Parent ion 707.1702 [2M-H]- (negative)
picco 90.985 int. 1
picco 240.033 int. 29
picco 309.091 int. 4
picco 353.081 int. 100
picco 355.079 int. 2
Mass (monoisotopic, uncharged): 354.0886. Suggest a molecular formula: C15H18N2O6S. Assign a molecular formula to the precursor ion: C30H35N4O12S2-. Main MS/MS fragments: 240.033 C10H10NO4S-. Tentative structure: c1ccc(C(=O)N2CCOCC2C(=O)O)cc1N1CCCS1(=O)=O. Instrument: Bruker timsTOF Pro 2. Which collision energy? 40 eV. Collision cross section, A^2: 247.6.
